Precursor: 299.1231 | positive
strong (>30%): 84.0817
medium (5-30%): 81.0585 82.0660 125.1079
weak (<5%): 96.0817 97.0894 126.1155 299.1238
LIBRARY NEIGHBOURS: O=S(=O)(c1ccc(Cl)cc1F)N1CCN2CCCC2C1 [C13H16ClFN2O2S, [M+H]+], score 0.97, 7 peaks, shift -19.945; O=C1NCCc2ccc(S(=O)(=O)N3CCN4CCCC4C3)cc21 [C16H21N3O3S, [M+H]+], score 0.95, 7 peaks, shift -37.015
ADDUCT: [M+H]+
FORMULA: C14H19FN2O2S
FRAGMENTS: 126.1155 C7H14N2+; 125.1079 C7H13N2+; 84.0817 C5H10N+; 82.0660 C5H8N+; 81.0585 C5H7N+
RDBE: 6
SMILES: Cc1cc(S(=O)(=O)N2CCN3CCCC3C2)ccc1F
INSTRUMENT: Bruker timsTOF Pro 2
COLLISION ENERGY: 40 eV
CCS: 166.5
